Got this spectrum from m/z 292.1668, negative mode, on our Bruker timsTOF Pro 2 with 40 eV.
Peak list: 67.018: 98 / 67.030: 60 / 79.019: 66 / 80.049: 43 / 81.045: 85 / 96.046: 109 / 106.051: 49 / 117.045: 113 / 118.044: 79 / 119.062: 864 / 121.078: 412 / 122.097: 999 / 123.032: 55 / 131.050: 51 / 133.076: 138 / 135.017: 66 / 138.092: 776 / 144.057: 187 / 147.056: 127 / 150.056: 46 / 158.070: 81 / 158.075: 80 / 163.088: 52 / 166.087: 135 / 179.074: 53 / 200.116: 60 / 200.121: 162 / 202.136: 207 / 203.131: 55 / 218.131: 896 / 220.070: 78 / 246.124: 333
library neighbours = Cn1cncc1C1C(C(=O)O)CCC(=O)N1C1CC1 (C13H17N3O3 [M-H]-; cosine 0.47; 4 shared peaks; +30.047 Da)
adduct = [M-H]-
formula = C15H23N3O3
rdbe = 6
smiles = CCOC(=O)C(NC(=O)C1CCn2cncc2C1)C(C)C
name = ethyl 2-({5H,6H,7H,8H-imidazo[1,5-a]pyridin-7-yl}formamido)-3-methylbutanoate
